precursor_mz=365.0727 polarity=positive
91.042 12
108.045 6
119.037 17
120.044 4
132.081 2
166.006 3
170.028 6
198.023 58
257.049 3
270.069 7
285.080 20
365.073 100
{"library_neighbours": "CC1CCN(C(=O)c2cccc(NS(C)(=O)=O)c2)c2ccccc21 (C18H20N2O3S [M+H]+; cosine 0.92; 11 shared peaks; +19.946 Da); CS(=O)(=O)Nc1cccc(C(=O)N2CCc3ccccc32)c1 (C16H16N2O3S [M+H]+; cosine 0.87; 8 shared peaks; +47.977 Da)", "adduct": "[M+H]+", "formula": "C17H17ClN2O3S", "fragments": "285.080 C16H14ClN2O+; 270.069 C16H13ClNO+; 257.049 C14H10ClN2O+; 198.023 C8H8NO3S+; 170.028 C7H8NO2S+; 166.006 C8H5ClNO+; 120.044 C7H6NO+; 91.042 C6H5N+", "groups": "amide, aniline nitrogen, sulfonamide, benzene ring, aryl chloride", "smiles": "CS(=O)(=O)Nc1cccc(C(=O)N2CCCc3cc(Cl)ccc32)c1", "instrument": "Bruker timsTOF Pro 2", "collision_energy": "20/40/60 eV combined", "ccs": "177.3"}
